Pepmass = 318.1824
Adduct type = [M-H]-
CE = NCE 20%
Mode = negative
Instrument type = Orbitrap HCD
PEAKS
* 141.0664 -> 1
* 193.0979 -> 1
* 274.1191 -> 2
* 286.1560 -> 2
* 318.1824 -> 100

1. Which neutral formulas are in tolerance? C17H25N3O3 (+0.3 ppm), C10H25N9OS (-1.9 ppm), C11H26N7O2P (+3.5 ppm); 8 CHNOPSFCl formulas within 5 ppm
2. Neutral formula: C17H25N3O3
3. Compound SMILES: N(C(=O)C(C)OC)c1cccc(NC(=O)CCC2CCNC2)c1
